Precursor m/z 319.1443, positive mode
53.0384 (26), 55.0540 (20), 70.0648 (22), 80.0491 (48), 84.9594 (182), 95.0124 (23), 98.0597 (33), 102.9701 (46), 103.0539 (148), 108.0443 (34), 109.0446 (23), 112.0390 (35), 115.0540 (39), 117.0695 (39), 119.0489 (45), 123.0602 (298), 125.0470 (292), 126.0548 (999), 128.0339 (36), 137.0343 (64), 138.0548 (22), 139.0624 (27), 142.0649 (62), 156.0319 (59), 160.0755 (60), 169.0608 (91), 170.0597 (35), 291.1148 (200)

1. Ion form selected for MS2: [M+H]+
2. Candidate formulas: C11H20FN6O2P (+0.3 ppm), C12H20ClFN6O (-0.3 ppm), C9H23FN4O5S (-0.9 ppm), C17H19FN2O3 (-3.0 ppm), C15H18F4N2O (+4.7 ppm); 22 CHNOPSFCl formulas within 5 ppm
3. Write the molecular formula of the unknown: C17H19FN2O3
4. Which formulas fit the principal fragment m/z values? 291.1148 C15H16FN2O3+; 126.0548 C6H8NO2+; 125.0470 C6H7NO2+; 123.0602 C8H8F+; 103.0539 C8H7+
5. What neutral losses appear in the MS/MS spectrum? C2H4 (ethylene) to 291.1148
6. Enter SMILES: CCOc1cn(C)c(C(=O)NCCc2ccc(F)cc2)cc1=O
7. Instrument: Orbitrap ID-X
8. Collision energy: NCE 60
